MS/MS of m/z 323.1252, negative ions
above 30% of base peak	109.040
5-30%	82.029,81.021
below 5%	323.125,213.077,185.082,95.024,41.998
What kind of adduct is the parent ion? [M-H]-. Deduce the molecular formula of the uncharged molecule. C16H16N6O2. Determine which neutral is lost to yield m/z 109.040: C11H10N4O. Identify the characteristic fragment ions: 41.998 = cyanate. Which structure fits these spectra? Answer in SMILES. Cn1nccc1-c1cncc(CNC(=O)Cn2ncccc2=O)c1. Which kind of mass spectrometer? Orbitrap ID-X. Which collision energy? NCE 20%.
